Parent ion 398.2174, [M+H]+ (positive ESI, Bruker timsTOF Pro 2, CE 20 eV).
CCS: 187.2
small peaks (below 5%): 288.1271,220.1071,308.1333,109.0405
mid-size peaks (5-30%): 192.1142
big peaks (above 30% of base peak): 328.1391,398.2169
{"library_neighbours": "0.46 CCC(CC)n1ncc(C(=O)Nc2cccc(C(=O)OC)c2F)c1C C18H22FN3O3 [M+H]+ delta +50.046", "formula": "C19H26F3N5O", "name": "1-[3-methyl-1-(pentan-3-yl)-1H-pyrazole-5-carbonyl]-3-[3-(trifluoromethyl)-1H-pyrazol-1-yl]piperidine", "smiles": "C1C(n2ccc(C(F)(F)F)n2)CCCN1C(=O)c1cc(C)nn1C(CC)CC"}
